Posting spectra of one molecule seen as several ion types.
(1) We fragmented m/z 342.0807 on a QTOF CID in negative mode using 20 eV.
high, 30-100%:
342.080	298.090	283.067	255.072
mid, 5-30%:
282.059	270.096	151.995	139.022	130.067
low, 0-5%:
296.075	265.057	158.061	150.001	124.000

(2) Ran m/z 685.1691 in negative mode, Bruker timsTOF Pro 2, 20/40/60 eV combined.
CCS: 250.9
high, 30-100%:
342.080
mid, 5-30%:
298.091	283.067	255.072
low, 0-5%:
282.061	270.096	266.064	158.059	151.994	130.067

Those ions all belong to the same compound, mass 343.0880 from 342.0807 as [M-H]-, 343.0882 from 685.1691 as [2M-H]-.
Give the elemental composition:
C18H17NO4S
Annotated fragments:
from the [2M-H]- precursor, 342.080 C18H16NO4S-; 298.091 C17H16NO2S-; 270.096 C16H16NOS-; 130.067 C9H8N-
Report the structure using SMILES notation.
OC(=O)C1Cc2ccccc2CN1C(=O)c1ccc(S(C)=O)cc1
